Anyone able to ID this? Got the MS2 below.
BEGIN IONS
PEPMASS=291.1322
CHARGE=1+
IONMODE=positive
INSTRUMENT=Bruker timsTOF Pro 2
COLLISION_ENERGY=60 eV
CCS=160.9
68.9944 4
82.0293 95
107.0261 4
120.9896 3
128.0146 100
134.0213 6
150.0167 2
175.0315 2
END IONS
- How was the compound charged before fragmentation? [M+H]+
- Uncharged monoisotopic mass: 290.1242
- State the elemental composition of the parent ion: C13H18F3N2O2+
- Formula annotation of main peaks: 134.0213 C5H3F3N+, 82.0293 C4H4NO+, 68.9944 CF3+
- Interpret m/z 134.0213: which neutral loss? C8H15NO2
- Give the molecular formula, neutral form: C13H17F3N2O2
- Functional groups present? amide, trifluoromethyl
- Structural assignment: Cc1noc(C(F)(F)F)c1C(=O)NC1CCC(C)CC1
